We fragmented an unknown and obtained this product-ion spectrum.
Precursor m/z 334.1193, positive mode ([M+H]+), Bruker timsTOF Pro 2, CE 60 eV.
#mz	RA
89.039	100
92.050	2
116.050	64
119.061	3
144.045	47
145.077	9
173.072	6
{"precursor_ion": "C19H16N3O3+", "formula": "C19H15N3O3", "name": "{6-methyl-4-oxo-4H-pyrido[1,2-a]pyrimidin-2-yl}methyl 1H-indole-2-carboxylate", "smiles": "Cc1cccc2nc(COC(=O)c3cc4ccccc4[nH]3)cc(=O)n12"}
